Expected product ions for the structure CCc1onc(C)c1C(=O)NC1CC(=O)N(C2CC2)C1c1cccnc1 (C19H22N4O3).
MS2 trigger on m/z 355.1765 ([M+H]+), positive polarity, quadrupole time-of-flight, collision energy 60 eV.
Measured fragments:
**Intense** 117.0582 [C8H7N+]; 118.0657 [C8H8N+]; 145.0767 [C9H9N2+]; 91.0551; 92.0515 [C6H6N+]
**Moderate** 173.1079 [C11H13N2+]; 82.0297 [C4H4NO+]; 130.0659 [C9H8N+]; 158.0840 [C10H10N2+]; 157.0780 [C10H9N2+]
Ion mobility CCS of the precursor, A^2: 194.2
